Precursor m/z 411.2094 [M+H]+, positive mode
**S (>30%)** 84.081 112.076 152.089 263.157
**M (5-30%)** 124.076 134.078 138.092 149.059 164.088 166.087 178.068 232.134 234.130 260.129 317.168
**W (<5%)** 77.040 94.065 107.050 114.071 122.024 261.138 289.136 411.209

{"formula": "C21H28F2N2O4", "precursor_ion": "C21H29F2N2O4+", "rdbe": "8", "smiles": "O=C(CCOc1ccccc1)N1CCCC(C(=O)N2CCC(O)(C(F)F)CC2)C1", "instrument": "Bruker timsTOF Pro 2", "collision_energy": "40 eV", "ccs": "191.5"}
